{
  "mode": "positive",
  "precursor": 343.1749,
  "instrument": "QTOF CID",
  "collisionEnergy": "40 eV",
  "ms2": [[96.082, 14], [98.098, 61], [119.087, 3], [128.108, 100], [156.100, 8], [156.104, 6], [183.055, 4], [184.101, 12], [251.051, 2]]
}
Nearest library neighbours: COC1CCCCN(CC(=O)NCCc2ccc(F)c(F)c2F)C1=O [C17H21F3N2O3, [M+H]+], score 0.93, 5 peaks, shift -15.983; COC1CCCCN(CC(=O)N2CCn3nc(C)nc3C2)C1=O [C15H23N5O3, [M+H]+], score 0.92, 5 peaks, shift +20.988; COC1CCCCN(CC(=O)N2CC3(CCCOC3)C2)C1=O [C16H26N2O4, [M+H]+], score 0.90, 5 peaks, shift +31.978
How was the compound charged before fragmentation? [M+Na]+
Neutral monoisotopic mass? 320.1848
Which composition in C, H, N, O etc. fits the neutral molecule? C16H24N4O3
Label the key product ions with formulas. 128.108 C7H14NO+, 98.098 C6H12N+, 96.082 C6H10N+
Predicted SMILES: COc1ccnc(N2CCN(C(=O)CCC3CCCO3)CC2)n1
